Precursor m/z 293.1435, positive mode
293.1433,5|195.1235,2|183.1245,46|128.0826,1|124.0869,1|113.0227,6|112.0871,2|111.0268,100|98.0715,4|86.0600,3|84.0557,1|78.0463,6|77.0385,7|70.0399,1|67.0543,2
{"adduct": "[M+H]+", "candidate_formulas": "C14H26ClO2P (+1.1 ppm), C14H20N4OS (+1.5 ppm), C13H25ClN2OS (-4.8 ppm); 23 CHNOPSFCl formulas within 10 ppm", "formula": "C14H20N4OS", "precursor_ion": "C14H21N4OS+", "rdbe": "7", "smiles": "CCn1cnnc1C1CN(Cc2ccc(C)s2)CCO1", "instrument": "Bruker timsTOF Pro 2", "collision_energy": "20/40/60 eV combined", "ccs": "165.7"}
